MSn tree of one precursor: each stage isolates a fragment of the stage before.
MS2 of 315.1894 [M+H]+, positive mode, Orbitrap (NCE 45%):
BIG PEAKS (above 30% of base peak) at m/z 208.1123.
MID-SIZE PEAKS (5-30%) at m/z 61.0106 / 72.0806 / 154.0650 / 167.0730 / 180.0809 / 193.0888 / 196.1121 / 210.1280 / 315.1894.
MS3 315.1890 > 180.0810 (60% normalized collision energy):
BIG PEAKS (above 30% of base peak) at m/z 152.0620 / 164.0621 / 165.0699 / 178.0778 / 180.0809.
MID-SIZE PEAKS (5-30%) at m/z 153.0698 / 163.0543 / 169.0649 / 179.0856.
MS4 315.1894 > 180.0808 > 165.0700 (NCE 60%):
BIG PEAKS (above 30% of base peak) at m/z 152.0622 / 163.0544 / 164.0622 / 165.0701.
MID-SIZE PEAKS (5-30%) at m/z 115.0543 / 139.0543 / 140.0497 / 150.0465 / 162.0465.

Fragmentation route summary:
C19H27N2S+ -(C6H17NS)-> C13H10N+ -(HN)-> C13H9+
Molecular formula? C19H26N2S. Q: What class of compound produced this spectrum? Quinolines and derivatives / Indoloquinolines. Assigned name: pergolide. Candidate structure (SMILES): CCCN1CC(CSC)CC2c3cccc4[nH]cc(c34)CC21.
